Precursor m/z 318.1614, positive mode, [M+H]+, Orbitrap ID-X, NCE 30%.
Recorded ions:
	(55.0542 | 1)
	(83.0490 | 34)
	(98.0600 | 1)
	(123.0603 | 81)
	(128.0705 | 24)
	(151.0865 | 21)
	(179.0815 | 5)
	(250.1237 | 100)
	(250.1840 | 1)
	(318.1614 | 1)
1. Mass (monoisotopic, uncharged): 317.1540
2. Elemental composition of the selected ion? C17H21FN3O2+
3. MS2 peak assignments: 250.1237 C14H17FNO2+, 179.0815 C9H11N2O2+, 151.0865 C8H11N2O+, 128.0705 C6H10NO2+, 123.0603 C8H8F+, 83.0490 C5H7O+
4. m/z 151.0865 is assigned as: C8H11N2O+
5. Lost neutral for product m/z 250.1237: C3H4N2
6. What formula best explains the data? C17H20FN3O2
7. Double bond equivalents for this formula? 9
8. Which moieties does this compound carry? amide, benzene ring, pyrazole, aryl fluoride
9. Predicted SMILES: Cc1ccc(CNC(=O)C2OCCC2Cn2cccn2)cc1F
